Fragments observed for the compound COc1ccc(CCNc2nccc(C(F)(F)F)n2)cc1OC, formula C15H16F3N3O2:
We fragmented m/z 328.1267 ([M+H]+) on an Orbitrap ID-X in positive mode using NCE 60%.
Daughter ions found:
79.054|235 103.054|201 105.069|448 107.049|112 118.041|102 121.064|171 133.064|249 134.072|319 135.044|291 135.080|93 150.067|1000 165.091|517
